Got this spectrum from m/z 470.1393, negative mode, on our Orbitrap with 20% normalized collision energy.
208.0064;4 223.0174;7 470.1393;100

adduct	[M-H]-
candidate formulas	C23H25N3O6S (+0.4 ppm), C18H28F2NO9P (-0.8 ppm), C19H29F3NO5PS (+2.0 ppm), C14H26ClN7O9 (-3.1 ppm), C15H29F4N3O5S2 (-4.0 ppm); 146 CHNOPSFCl formulas within 5 ppm
formula	C23H25N3O6S
precursor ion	C23H24N3O6S-
rdbe	13
smiles	C(=O)(Nc1ccc(OC)cc1OC)C1CCN(S(=O)(=O)c2ccc3[nH]c(=O)ccc3c2)CC1
